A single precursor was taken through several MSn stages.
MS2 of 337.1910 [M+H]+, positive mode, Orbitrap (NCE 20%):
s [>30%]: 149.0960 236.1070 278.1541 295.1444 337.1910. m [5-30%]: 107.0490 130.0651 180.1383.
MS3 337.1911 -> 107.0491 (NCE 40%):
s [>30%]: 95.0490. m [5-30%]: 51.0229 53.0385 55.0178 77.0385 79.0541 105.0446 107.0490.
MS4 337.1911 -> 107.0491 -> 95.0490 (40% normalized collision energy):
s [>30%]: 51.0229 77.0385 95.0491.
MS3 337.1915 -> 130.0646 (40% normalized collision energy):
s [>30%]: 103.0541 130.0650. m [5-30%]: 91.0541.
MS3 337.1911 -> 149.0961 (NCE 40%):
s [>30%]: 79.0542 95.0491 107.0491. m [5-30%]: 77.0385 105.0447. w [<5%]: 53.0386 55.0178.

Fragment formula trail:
C21H25N2O2+ -(C14H18N2O)-> C7H7O+ -(C)-> C6H7O+
C21H25N2O2+ -(C12H17NO2)-> C9H8N+
C21H25N2O2+ -(C11H12N2O)-> C10H13O+
formula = C21H24N2O2
smiles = CC(C)Oc1cccc(CN(C)C(=O)Cc2c[nH]c3ccccc23)c1
